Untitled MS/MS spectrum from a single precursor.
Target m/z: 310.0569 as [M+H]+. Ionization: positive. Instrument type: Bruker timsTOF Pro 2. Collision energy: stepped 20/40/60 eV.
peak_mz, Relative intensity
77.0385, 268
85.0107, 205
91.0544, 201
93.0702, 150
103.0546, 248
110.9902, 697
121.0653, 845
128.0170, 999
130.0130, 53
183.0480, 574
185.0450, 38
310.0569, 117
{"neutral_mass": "309.0493", "precursor_ion": "C14H16NO3S2+", "fragments": "183.0480 C9H11O2S+, 128.0170 C5H6NOS+, 110.9902 C5H3OS+, 103.0546 C8H7+, 91.0544 C7H7+, 85.0107 C4H5S+, 77.0385 C6H5+", "diagnostic_ions": "91.0544 = benzyl/tropylium; 77.0385 = phenyl", "formula": "C14H15NO3S2", "rdbe": "8", "groups": "amide; sulfone; benzene ring; thiophene", "smiles": "CC(NC(=O)c1cccs1)c1ccc(S(C)(=O)=O)cc1"}
